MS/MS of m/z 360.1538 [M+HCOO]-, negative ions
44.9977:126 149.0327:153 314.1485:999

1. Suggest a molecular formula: C15H20F3N3O
2. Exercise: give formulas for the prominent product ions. 314.1485 C15H19F3N3O-, 149.0327 C5H4F3N2-
3. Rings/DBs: 6
4. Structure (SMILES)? C1CC2CC1C(C(C)NC(=O)c1cc(C(F)(F)F)nn1C)C2
5. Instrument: Orbitrap ID-X
6. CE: NCE 20%
